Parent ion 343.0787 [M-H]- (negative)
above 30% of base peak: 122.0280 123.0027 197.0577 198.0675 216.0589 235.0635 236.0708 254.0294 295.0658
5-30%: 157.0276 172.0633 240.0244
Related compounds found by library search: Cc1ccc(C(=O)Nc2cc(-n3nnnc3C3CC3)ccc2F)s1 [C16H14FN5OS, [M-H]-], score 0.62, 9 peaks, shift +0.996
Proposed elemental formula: C15H13FN6OS
Substructures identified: amide; benzene ring; thiazole; aryl fluoride
Proposed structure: Cc1ncc(C(=O)Nc2cc(-n3nnnc3C3CC3)ccc2F)s1
MS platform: Bruker timsTOF Pro 2
Energy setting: 40 eV
CCS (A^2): 179.3
